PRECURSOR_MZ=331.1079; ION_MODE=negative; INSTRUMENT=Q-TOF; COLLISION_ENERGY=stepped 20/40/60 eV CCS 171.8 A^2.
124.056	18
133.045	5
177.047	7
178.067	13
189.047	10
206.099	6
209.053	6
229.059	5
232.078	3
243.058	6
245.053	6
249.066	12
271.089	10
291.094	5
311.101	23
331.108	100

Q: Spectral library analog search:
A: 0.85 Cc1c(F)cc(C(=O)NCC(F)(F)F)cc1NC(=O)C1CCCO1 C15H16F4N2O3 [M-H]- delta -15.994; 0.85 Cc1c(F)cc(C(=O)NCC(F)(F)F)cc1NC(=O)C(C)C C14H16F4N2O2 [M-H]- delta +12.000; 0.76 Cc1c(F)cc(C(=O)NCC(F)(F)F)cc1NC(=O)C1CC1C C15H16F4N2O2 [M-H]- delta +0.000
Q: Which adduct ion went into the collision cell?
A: [M-H]-
Q: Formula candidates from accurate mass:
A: C8H16F4N8S (-0.9 ppm), C15H16F4N2O2 (+1.2 ppm), C11H26FN2O2PS2 (-1.7 ppm), C16H20N4S2 (+6.7 ppm), C14H22FN2O2PS (+8.5 ppm); 74 CHNOPSFCl formulas within 10 ppm
Q: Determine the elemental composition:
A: C15H16F4N2O2
Q: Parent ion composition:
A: C15H15F4N2O2-
Q: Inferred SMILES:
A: N(C(=O)C1CCC1)c1cc(C(=O)NCC(F)(F)F)cc(F)c1C
Q: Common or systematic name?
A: 3-cyclobutaneamido-5-fluoro-4-methyl-N-(2,2,2-trifluoroethyl)benzamide
